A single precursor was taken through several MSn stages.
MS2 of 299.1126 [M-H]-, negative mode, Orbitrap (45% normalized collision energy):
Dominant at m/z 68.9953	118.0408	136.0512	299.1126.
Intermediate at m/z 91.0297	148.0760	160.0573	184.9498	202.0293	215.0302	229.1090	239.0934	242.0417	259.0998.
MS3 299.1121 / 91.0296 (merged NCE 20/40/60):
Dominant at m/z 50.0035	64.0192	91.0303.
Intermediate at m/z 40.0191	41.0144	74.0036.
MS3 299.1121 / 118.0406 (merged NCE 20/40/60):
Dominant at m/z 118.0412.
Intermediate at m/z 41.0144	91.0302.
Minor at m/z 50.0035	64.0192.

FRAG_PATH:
C13H14F3N4O-, minus C7H10F3NO gives C6H4N3-
Candidate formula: C13H15F3N4O. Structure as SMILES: CC(C)(C)C(NC(=O)c1ccnc2[nH]ncc12)C(F)(F)F.
